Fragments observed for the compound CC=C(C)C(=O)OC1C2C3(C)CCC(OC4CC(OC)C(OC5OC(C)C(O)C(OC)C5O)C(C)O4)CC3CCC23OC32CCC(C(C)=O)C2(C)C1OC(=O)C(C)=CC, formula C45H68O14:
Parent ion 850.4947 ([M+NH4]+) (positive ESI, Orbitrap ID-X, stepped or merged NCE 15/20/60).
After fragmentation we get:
Abundant (>30%)	69.0332	95.0489	97.0645	113.0595	145.0858	285.2217	311.2009	329.2116
Less abundant (5-30%)	59.0489	67.0540	71.0489	79.0539	83.0489	85.0281	85.0645	111.0438	129.0544	241.1072	273.1337	429.2644
